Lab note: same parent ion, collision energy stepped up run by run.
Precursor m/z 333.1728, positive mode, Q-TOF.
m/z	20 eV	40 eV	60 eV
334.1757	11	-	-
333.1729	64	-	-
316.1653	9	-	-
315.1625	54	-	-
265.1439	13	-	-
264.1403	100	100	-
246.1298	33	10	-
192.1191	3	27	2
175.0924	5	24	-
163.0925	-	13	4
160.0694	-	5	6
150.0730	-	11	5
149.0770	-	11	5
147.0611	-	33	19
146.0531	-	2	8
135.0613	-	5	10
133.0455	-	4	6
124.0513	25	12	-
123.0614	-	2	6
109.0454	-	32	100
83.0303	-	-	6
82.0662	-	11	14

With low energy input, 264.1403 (C15H19FNO2+) is the prominent product ion; with high energy input, 109.0454 (C7H6F+) is.
ADDUCT	[M+H]+
FRAGMENTS	315.1625 C17H20FN4O+, 264.1403 C15H19FNO2+, 246.1298 C15H17FNO+, 192.1191 C12H15FN+, 175.0924 C12H12F+, 163.0925 C11H12F+, 150.0730 C9H9FN+, 149.0770 C10H10F+
FORMULA	C17H21FN4O2
SMILES	c1(CC2(O)CCN(C(=O)CCn3cncn3)CC2)cccc(F)c1
